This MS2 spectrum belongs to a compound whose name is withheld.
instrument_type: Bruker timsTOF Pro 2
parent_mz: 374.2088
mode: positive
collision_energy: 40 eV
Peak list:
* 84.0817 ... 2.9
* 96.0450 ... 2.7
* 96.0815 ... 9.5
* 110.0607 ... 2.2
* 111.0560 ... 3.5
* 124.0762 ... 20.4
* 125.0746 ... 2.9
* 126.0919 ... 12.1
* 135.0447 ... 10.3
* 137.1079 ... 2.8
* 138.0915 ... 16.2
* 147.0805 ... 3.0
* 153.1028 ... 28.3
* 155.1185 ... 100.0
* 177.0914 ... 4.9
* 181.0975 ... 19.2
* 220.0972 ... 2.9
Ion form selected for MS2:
[M+H]+
Neutral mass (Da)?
373.2002
What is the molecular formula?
C20H27N3O4
Functional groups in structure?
lactam, urea, benzene ring, piperidine
Structure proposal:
CN1CC2C(CCCN2C(=O)NCC(C)(C)c2ccc3c(c2)OCO3)C1=O
